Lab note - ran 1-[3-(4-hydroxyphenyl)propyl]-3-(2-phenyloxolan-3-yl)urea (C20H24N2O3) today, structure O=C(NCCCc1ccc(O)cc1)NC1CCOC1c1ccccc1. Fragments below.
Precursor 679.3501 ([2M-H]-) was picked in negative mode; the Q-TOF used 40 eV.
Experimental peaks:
BEGIN PEAKS
176.0716:7
193.0980:21
339.1721:100
END PEAKS
